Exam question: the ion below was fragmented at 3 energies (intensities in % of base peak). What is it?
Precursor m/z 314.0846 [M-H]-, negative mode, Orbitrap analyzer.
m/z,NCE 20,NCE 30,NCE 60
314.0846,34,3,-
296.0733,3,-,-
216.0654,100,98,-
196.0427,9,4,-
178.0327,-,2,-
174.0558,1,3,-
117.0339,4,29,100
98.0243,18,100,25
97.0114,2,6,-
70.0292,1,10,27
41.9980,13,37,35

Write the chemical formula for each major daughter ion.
216.0654 C12H10NO3-, 98.0243 C4H4NO2-, 70.0292 C3H4NO-, 41.9980 CNO-
Deduce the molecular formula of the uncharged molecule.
C17H17NO3S
Molecular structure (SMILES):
C(=O)(NCC(C)(O)Cc1ccsc1)c1cc2ccccc2o1
